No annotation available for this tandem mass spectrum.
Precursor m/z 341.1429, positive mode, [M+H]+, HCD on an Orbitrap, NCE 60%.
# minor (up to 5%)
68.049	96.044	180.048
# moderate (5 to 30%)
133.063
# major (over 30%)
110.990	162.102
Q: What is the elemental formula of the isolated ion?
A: C18H21N4OS+
Q: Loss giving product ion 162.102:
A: C9H9NOS
Q: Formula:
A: C18H20N4OS
Q: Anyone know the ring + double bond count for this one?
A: 11
Q: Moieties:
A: amide; pyridine; pyrrolidine; thiophene; imidazole
Q: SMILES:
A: c1sccc1C(=O)N1CCC(n2c(CCC)nc3cccnc32)C1
Q: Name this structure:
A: 3-{2-PROPYL-3H-IMIDAZO[4,5-B]PYRIDIN-3-YL}-1-(THIOPHENE-3-CARBONYL)PYRROLIDINE
